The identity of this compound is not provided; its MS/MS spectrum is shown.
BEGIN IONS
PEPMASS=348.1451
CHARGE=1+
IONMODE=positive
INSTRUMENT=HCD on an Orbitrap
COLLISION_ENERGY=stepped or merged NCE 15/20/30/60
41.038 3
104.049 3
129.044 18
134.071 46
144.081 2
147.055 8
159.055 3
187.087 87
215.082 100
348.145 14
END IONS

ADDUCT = [M+H]+
PRECURSOR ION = C19H18N5O2+
FORMULA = C19H17N5O2
GROUPS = amide; benzene ring; imidazole; pyrimidine
SMILES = O=C(Nc1nc2ccccc2[nH]1)C(CC)n1cnc2ccccc2c1=O
